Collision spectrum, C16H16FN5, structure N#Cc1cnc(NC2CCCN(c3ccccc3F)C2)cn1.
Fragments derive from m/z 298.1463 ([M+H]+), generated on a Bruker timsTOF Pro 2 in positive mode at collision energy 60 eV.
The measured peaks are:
strong (>30%): 95.0296 122.0407 136.0566
medium (5-30%): 75.0236 102.0344 104.0250 109.0455 118.0658 124.0563 135.0494 145.0514 148.0564 150.0722 162.0721 176.0877 178.1038
